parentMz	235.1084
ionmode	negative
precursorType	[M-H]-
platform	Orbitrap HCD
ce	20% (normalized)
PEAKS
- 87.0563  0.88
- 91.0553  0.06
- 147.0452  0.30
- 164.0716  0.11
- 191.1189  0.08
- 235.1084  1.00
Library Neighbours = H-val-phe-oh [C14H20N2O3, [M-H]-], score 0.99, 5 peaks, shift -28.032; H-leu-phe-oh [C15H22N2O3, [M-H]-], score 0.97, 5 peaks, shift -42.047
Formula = C12H16N2O3
Precursor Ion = C12H15N2O3-
Class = Amino acids, peptides, and analogues
Smiles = CC(N)C(=O)NC(Cc1ccccc1)C(=O)O
Name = Ala-phe
